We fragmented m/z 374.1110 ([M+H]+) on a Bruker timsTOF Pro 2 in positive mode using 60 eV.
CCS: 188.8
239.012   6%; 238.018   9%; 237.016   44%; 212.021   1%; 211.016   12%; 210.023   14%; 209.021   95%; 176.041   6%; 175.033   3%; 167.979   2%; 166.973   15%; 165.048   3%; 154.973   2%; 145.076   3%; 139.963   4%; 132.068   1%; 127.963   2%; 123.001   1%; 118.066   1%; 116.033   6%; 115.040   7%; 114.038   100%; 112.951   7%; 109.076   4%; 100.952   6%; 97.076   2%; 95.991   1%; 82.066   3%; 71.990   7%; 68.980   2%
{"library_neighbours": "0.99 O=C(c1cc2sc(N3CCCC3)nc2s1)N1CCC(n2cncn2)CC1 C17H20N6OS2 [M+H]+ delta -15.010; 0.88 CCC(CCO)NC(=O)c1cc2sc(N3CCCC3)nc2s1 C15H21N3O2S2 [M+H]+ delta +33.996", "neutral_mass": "373.1031", "formula": "C17H19N5OS2", "fragments": "237.016 C10H9N2OS2+; 209.021 C9H9N2S2+; 166.973 C6H3N2S2+", "groups": "amide, pyrrolidine, thiophene, pyrazole, thiazole", "smiles": "O=C(c1cc2sc(N3CCCC3)nc2s1)N1CCC(n2cccn2)C1"}
